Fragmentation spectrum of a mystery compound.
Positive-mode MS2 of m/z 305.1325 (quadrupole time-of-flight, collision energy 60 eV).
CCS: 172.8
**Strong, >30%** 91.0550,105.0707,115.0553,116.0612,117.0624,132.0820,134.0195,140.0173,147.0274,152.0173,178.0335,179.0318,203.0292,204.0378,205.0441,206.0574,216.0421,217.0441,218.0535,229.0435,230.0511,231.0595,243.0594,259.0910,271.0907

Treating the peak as [M+H]+ leaves a neutral of 305.1325 - 1.0073 = 304.1252 Da.
Searched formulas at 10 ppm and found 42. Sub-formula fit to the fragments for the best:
C16H20N2O2S +2.2 ppm, 86%
C11H21ClN6S +5.0 ppm, 60%
C13H18F2N2O4 +5.8 ppm, 58%
C9H17FN8OS +7.3 ppm, 86%
Coverage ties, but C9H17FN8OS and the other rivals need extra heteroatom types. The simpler C16H20N2O2S is right (+2.2 ppm; RDBE 8).
Product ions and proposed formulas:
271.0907 C15H15N2OS+, loss of CH6O
243.0594 C13H11N2OS+, loss of C3H10O
231.0595 C12H11N2OS+, loss of C4H10O
230.0511 C12H10N2OS+, loss of C4H11O
229.0435 C12H9N2OS+, loss of C4H12O
217.0441 C11H9N2OS+, loss of C5H12O
205.0441 C10H9N2OS+, loss of C6H12O
204.0378 C10H8N2OS+, loss of C6H13O
203.0292 C10H7N2OS+, loss of C6H14O
Assign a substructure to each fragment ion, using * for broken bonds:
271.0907 *CCCC(*)c1nc2sc3c(c2c(=O)[nH]1)CCCCC3
243.0594 *CC(*)c1nc2sc3c(c2c(=O)[nH]1)CCCCC3
231.0595 *C(*)c1nc2sc3c(c2c(=O)[nH]1)CCCCC3
230.0511 *C(*)c1nc2sc3c(c2c(=O)[nH]1)CCCCC3
The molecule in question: 5-(oxan-2-yl)-8-thia-4,6-diazatricyclo[7.5.0.0,2,7]tetradeca-1(9),2(7),5-trien-3-one (C16H20N2O2S), SMILES O=c1[nH]c(C2CCCCO2)nc2sc3c(c12)CCCCC3.
